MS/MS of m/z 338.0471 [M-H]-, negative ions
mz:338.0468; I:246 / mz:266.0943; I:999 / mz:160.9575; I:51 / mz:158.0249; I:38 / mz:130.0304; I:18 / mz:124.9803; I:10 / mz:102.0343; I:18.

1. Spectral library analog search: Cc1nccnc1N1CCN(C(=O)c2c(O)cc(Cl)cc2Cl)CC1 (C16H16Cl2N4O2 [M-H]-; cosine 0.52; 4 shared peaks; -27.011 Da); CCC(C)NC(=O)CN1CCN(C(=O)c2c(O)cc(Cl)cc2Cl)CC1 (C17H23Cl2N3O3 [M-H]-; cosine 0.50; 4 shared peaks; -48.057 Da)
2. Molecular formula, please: C15H15Cl2N3O2
3. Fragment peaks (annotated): 266.0943 C15H12N3O2-; 160.9575 C6H3Cl2O-; 158.0249 C9H4NO2-
4. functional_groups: amide; phenol; benzene ring; pyrrolidine; pyrazole; aryl chloride
5. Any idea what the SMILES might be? Cn1cc(C2CCN(C(=O)c3c(O)cc(Cl)cc3Cl)C2)cn1
6. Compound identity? 3,5-dichloro-2-[3-(1-methyl-1H-pyrazol-4-yl)pyrrolidine-1-carbonyl]phenol
7. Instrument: Bruker timsTOF Pro 2
8. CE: 40 eV
9. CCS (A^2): 174.3
